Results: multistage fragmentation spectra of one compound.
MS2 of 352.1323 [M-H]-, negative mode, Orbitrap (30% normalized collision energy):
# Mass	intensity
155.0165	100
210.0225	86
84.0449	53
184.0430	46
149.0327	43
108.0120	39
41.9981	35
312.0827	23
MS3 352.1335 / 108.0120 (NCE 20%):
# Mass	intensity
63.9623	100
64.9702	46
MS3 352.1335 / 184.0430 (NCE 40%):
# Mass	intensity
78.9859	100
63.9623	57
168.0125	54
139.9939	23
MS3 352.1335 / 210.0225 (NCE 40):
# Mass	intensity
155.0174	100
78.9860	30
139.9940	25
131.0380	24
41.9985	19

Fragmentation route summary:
C16H22N3O4S-, minus C8H12N2O2 gives C8H10NO2S-
C16H22N3O4S-, minus C7H14N2O gives C9H8NO3S-
{"formula": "C16H23N3O4S", "smiles": "CC(CN1CCCC1=O)NC(=O)NCc1ccc(S(C)(=O)=O)cc1"}
